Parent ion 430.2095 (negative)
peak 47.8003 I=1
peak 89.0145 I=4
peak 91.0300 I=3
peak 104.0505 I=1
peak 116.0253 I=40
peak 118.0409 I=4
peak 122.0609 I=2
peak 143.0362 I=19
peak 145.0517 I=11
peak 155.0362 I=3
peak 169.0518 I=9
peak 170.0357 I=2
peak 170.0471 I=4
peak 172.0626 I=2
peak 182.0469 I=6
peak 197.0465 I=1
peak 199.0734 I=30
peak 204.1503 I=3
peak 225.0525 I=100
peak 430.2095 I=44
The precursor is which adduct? [M-H]-. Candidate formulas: C22H25N9O (-3.3 ppm), C17H36F2N3O3PS (-3.5 ppm), C14H34FN7O3S2 (+4.4 ppm); 49 CHNOPSFCl formulas within 5 ppm. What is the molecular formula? C22H25N9O. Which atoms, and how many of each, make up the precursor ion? C22H24N9O-. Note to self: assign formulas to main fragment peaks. 225.0525 C10H5N6O-; 199.0734 C9H7N6-; 182.0469 C9H4N5-; 169.0518 C9H5N4-; 116.0253 C6H2N3-. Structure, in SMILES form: CN1CCN(Cc2ccc(NC(=O)c3[nH]ncc3Nc3ncnc4[nH]ccc34)cc2)CC1. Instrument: Orbitrap ID-X, MSn scans merged into one pseudo-MS2. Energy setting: NCE 20/30/40/60 merged.
